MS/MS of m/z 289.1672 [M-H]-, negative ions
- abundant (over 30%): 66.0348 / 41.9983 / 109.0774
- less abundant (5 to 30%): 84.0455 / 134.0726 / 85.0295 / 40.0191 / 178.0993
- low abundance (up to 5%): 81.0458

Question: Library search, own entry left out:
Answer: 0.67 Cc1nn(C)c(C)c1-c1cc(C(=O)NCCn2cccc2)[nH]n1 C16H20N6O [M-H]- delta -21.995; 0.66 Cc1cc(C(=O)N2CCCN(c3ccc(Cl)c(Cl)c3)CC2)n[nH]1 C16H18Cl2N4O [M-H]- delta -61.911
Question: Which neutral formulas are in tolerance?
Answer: C15H22N4O2 (+0.7 ppm), C8H22N10S (-1.7 ppm), C12H23FN4O3 (-3.2 ppm), C10H23ClN8 (+3.6 ppm); 5 CHNOPSFCl formulas within 5 ppm
Question: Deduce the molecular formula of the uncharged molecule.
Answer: C15H22N4O2
Question: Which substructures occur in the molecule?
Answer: amide, piperazine, pyrazole
Question: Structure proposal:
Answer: CC(C)c1cc(C(=O)N2CCN(C(=O)C3CC3)CC2)n[nH]1
Question: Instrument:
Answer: Orbitrap ID-X
Question: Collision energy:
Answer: 60% (normalized)
